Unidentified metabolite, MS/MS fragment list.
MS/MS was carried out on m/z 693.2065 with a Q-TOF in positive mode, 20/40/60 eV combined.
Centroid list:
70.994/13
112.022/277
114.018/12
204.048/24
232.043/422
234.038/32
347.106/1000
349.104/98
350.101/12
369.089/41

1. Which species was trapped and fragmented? [2M+H]+
2. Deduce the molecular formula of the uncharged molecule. C17H18N2O4S
3. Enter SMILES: Cc1nc(COc2cccc(C(=O)N3CCC(C(=O)O)C3)c2)cs1
4. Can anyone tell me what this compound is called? 1-{3-[(2-methyl-1,3-thiazol-4-yl)methoxy]benzoyl}pyrrolidine-3-carboxylic acid
